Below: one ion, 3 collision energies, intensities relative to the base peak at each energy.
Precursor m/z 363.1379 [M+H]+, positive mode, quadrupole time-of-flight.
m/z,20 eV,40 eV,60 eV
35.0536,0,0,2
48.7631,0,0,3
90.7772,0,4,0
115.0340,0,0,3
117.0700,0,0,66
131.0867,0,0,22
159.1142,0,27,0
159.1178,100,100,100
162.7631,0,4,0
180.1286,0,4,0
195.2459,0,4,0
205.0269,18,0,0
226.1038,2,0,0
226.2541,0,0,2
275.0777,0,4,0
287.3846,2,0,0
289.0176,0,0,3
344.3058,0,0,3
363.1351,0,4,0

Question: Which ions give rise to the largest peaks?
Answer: 205.0269 C6H9N2O4S+, 159.1178 C12H15+, 131.0867 C10H11+, 117.0700 C9H9+
Question: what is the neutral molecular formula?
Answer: C18H22N2O4S
Question: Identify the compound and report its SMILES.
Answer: CNS(=O)(=O)c1ccc(C(=O)NC(C)c2ccc3c(c2)CCCC3)o1
